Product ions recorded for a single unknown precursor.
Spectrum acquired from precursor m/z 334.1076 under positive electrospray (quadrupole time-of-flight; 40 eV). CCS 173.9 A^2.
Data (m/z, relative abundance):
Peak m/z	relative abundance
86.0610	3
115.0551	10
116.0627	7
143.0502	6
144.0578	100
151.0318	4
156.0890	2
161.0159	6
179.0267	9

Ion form [M+H]+; neutral M computed as 334.1076 - 1.0073 = 333.1003.
Taking C15H16ClN5O2 from the 74 candidates at 10 ppm (+3.2 ppm error, RDBE 10).
My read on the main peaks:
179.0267 C10H8ClO+, loss of C5H9N5O
161.0159 C10H6Cl+, loss of C5H11N5O2
151.0318 C9H8Cl+, loss of C6H9N5O2
143.0502 C10H7O+, loss of C5H10ClN5O
116.0627 C9H8+, loss of C6H9ClN5O2
115.0551 C9H7+, loss of C6H10ClN5O2
Proposed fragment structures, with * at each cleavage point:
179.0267 *C(=O)C1CC1c1ccccc1Cl
151.0318 *C1CC1c1ccccc1Cl
143.0502 *C(=O)C1CC1c1ccccc1*
116.0627 *c1ccccc1C1CC1*
Pretty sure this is C1CN(C(=O)C2CC2c2ccccc2Cl)C(c2nnn[nH]2)CO1 - formula checks out as C15H16ClN5O2.
Stereo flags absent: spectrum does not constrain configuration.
